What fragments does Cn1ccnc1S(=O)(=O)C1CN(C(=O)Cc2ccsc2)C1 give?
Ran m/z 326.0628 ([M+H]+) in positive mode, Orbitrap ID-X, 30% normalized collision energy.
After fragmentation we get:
56.0495 7
81.0334 4
83.0602 30
95.0602 12
96.0682 3
97.0105 26
109.0758 7
121.0759 54
125.0709 14
138.1024 10
139.0865 28
185.0380 100
202.0647 26
228.0438 4
262.1011 31
326.0626 3
